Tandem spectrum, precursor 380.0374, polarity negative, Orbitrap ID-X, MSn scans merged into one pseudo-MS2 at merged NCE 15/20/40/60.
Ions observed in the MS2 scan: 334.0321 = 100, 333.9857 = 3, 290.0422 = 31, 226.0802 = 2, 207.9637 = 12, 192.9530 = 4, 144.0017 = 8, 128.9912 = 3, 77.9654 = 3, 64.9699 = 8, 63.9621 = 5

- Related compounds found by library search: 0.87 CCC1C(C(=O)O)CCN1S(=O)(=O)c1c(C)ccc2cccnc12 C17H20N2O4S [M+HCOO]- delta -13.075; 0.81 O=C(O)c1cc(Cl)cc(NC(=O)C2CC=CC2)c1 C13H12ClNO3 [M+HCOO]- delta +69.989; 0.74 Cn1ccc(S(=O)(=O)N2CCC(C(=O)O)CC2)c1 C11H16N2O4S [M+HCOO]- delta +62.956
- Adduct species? [M+HCOO]-
- Neutral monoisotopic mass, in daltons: 335.0394
- Formulas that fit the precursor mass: C16H12Cl2FN3 (-0.1 ppm), C10H17F3NO2PS2 (+0.5 ppm), C13H15ClFNO4S (-0.7 ppm), C9H13F3NO7P (+3.1 ppm), C15H14NO4PS (+3.2 ppm); 50 CHNOPSFCl formulas within 5 ppm
- Which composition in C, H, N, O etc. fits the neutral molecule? C13H15ClFNO4S
- Translate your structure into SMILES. O=C(O)CCC1CCCN1S(=O)(=O)c1cc(F)ccc1Cl
